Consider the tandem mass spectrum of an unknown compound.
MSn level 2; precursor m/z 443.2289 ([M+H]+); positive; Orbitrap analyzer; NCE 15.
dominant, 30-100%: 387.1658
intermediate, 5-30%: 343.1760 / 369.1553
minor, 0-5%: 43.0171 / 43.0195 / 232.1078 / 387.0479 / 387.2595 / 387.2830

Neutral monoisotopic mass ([M+H]+): 443.2289 - 1.0073 = 442.2216 Da
formula_candidates=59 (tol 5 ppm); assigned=C23H30N4O5; error=0.0 ppm; rdbe=11
Going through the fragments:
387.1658 C19H23N4O5+, loss of butene (C4H8)
369.1553 C19H21N4O4+, loss of C4H10O
343.1760 C18H23N4O3+, loss of a Boc group, as isobutene + CO2 (C5H8O2)
Interpreted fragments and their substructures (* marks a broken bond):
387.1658 *OC(=O)N1CCCC(C(=O)Nc2cnn(CC3COc4ccccc4O3)c2)C1
369.1553 *C(=O)N1CCCC(C(=O)Nc2cnn(CC3COc4ccccc4O3)c2)C1
343.1760 *N1CCCC(C(=O)Nc2cnn(CC3COc4ccccc4O3)c2)C1
In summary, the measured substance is C1Oc2ccccc2OC1Cn1cc(NC(=O)C2CCCN(C(=O)OC(C)(C)C)C2)cn1, of composition C23H30N4O5.
